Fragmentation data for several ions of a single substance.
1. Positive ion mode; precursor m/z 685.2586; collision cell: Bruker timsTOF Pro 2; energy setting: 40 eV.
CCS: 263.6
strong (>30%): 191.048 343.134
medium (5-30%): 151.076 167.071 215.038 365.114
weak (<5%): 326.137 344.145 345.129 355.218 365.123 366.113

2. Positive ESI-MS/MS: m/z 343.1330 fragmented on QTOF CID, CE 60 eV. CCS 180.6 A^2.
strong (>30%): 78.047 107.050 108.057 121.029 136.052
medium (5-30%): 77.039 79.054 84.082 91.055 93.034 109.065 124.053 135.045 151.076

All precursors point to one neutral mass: 342.1257 from 685.2586 as [2M+H]+; 342.1257 from 343.1330 as [M+H]+.
FORMULA	C15H22N2O5S
FRAGMENTS	from the [M+H]+ precursor, 136.052 C8H8O2+, 108.057 C7H8O+, 107.050 C7H7O+, 79.054 C6H7+, 78.047 C6H6+
SMILES	c1(OC)cc(C)c(S(=O)(=O)NC2CCCCNC2=O)cc1OC
